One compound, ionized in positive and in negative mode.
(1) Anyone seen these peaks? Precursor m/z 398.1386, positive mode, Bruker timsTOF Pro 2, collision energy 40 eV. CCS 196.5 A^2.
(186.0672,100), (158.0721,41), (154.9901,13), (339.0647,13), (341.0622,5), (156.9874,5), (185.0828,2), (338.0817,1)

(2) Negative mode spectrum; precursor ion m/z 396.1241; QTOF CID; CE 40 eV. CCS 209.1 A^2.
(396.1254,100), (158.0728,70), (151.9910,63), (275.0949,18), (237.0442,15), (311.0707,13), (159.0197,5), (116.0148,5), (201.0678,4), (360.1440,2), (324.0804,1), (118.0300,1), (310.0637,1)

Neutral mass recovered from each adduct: 397.1313 from 398.1386 as [M+H]+, 397.1314 from 396.1241 as [M-H]-.
Which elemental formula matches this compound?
C20H20ClN5O2
What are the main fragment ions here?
from the [M-H]- precursor, 311.0707 C16H12ClN4O-; 237.0442 C11H10ClN2O2-; 159.0197 C8H3N2O2-; 158.0728 C9H8N3-; 151.9910 C7H3ClNO-
Structure, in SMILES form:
CCCNC(=O)c1ccc(NC(=O)c2cncc(-c3cnn(C)c3)c2)cc1Cl
Compound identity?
N-[3-chloro-4-(propylcarbamoyl)phenyl]-5-(1-methyl-1H-pyrazol-4-yl)pyridine-3-carboxamide
